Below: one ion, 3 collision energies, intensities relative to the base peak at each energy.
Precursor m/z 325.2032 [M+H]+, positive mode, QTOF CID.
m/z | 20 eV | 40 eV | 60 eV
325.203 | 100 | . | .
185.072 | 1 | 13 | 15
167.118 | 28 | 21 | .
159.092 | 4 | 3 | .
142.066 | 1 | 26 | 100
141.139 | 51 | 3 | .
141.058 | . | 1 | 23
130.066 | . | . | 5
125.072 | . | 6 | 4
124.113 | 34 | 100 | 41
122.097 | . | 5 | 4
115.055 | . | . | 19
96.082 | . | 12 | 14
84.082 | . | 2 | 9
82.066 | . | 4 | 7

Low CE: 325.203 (C19H25N4O+) most intense. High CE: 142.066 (C10H8N+) most intense.
Key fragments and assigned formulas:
185.072 C11H9N2O+, 167.118 C9H15N2O+, 142.066 C10H8N+, 141.139 C8H17N2+, 141.058 C10H7N+, 124.113 C8H14N+, 96.082 C6H10N+
Formula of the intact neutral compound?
C19H24N4O
Molecular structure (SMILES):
C=CCN1CCC(NC(=O)NCc2ccc3ncccc3c2)CC1
